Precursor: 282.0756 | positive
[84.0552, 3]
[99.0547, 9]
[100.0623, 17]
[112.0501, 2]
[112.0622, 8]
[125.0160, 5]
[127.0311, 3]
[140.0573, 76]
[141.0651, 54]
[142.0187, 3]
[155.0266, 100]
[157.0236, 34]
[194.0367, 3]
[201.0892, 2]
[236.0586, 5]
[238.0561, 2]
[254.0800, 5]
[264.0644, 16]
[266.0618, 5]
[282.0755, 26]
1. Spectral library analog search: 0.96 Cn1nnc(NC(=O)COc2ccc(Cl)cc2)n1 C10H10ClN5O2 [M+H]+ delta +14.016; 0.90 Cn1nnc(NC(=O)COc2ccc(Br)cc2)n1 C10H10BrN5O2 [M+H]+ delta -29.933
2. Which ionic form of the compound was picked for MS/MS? [M+H]+
3. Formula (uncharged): C11H12ClN5O2
4. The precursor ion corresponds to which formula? C11H13ClN5O2+
5. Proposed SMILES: Cc1cc(Cl)ccc1OCC(=O)Nc1nnn(C)n1
6. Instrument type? Bruker timsTOF Pro 2
7. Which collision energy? 20 eV
8. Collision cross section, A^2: 165.8
